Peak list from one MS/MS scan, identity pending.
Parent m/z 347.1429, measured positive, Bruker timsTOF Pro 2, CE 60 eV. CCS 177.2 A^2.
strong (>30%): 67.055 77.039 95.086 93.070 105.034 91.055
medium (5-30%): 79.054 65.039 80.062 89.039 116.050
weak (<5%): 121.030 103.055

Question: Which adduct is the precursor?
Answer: [M+H]+
Question: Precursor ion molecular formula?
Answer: C18H23N2O3S+
Question: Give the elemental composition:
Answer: C18H22N2O3S
Question: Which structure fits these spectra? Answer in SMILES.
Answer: Cc1nc(S(=O)(=O)N(C)C(C2CC2)C2CC2)c(-c2ccccc2)o1
Question: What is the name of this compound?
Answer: N-(dicyclopropylmethyl)-N,2-dimethyl-5-phenyl-1,3-oxazole-4-sulfonamide
